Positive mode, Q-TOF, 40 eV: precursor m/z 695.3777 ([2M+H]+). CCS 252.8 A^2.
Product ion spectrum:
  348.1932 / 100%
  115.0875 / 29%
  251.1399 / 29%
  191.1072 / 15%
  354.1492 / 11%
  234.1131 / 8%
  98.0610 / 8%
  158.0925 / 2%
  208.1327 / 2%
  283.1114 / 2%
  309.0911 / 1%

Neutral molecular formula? C18H25N3O4. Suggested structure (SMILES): CN1CC(NC(=O)NCC(C)(C)c2ccc3c(c2)OCCO3)CC1=O.
